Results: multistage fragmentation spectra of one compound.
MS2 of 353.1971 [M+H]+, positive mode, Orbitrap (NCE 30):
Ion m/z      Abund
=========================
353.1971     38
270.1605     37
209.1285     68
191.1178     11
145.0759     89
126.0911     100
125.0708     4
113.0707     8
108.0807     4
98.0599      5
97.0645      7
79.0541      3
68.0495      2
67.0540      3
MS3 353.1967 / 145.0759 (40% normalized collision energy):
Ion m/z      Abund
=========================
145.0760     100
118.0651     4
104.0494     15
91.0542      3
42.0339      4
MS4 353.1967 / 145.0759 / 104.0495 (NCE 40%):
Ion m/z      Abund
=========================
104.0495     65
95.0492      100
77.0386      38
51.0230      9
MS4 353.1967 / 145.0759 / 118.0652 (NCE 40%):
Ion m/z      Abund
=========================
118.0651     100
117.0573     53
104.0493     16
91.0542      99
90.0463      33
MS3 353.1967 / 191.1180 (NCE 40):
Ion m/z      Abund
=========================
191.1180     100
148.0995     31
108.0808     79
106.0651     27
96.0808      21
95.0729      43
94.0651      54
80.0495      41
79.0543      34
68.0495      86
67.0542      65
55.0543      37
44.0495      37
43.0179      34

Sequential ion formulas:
C20H25N4O2+, minus C11H16N2O2 gives C9H9N2+, minus C2H3N gives C7H6N+
C20H25N4O2+, minus C11H16N2O2 gives C9H9N2+, minus CHN gives C8H8N+
C20H25N4O2+, minus C9H10N2O gives C11H15N2O+
Formula: C20H24N4O2
Smiles: c1cn(CC2CC(O)C(NCc3cc(C)on3)C2)c(-c2ccccc2)n1
